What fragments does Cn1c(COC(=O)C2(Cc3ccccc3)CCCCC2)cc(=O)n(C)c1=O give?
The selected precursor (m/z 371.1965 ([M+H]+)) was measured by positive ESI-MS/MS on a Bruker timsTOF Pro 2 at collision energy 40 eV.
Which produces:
high (30-100%): 91.055 / 125.071 / 243.113. mid (5-30%): 95.086 / 105.070 / 129.070 / 158.097 / 170.069 / 185.133 / 186.092 / 268.170 / 325.192.
